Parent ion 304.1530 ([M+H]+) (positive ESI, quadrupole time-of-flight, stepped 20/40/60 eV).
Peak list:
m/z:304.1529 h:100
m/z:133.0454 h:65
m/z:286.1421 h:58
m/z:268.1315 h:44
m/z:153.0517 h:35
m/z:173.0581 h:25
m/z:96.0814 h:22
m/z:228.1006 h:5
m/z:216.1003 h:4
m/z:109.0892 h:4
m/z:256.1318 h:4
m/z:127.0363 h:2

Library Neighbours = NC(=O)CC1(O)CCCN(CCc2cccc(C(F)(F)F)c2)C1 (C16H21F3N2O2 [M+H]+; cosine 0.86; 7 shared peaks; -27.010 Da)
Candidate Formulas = C15H20F3NO2 (+3.7 ppm), C13H17N7O2 (+4.5 ppm), C9H23ClFN5O3 (-5.4 ppm), C18H19F2NO (+7.4 ppm), C8H17F4N7O (+8.7 ppm); 25 CHNOPSFCl formulas within 10 ppm
Formula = C15H20F3NO2
Fragments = 286.1421 C15H19F3NO+, 268.1315 C15H17F3N+, 228.1006 C12H13F3N+, 173.0581 C9H8F3+, 96.0814 C6H10N+
Smiles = OCC1(O)CCCN(CCc2cccc(C(F)(F)F)c2)C1
Name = 3-(hydroxymethyl)-1-{2-[3-(trifluoromethyl)phenyl]ethyl}piperidin-3-ol
